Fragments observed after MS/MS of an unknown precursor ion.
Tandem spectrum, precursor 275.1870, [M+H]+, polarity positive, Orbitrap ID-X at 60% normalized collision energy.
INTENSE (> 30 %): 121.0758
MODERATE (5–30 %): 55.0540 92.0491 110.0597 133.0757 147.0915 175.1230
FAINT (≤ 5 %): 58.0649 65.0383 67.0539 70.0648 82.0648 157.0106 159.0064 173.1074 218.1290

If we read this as [M+H]+, the neutral should be 275.1870 - 1.0073 = 274.1797 Da.
Accurate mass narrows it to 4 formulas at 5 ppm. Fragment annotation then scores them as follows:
C15H22N4O +1.3 ppm, 98%
C12H23FN4O2 -2.8 ppm, 18%
C15H30S2 +3.0 ppm, 4%
C13H27N2O2P -4.7 ppm, 18%
Top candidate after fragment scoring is C15H22N4O at +1.3 ppm with RDBE 7.
Breaking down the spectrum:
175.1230 C11H15N2+, loss of C4H8N2O
173.1074 C11H13N2+, loss of C4H10N2O
147.0915 C9H11N2+, loss of C6H12N2O
133.0757 C8H9N2+, loss of C7H14N2O
121.0758 C7H9N2+, loss of C8H14N2O
110.0597 C6H8NO+, loss of C9H15N3
92.0491 C6H6N+, loss of C9H17N3O
58.0649 C3H8N+, loss of C12H15N3O
55.0540 C4H7+, loss of C11H16N4O
Rough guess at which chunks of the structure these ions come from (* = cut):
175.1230 *C1CCN(c2cccc(C)n2)CC1
173.1074 *C1CCN(c2cccc(C)n2)CC1
92.0491 *c1cccc(C)n1
58.0649 *NC1CC1
So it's Cc1cccc(N2CCC(NC(=O)NC3CC3)CC2)n1, which fits C15H22N4O.
